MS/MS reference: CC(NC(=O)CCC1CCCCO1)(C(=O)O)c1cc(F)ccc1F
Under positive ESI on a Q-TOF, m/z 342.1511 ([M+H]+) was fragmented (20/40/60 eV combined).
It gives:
81.071(21) / 85.029(11) / 95.086(19) / 97.065(14) / 123.081(25) / 139.036(6) / 141.092(100) / 342.152(7)
